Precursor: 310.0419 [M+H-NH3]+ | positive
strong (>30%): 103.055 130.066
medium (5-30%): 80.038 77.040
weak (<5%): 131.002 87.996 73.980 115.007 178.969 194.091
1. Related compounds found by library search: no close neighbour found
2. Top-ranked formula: C13H15ClN4O2S
3. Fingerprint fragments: 77.040 = phenyl
4. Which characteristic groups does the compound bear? primary amine, sulfonamide, benzene ring, pyrazole, aryl chloride
5. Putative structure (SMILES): Cn1ncc(Cl)c1S(=O)(=O)NC1Cc2ccccc2C1N
6. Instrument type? Bruker timsTOF Pro 2
7. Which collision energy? 40 eV
8. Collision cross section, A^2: 171.6
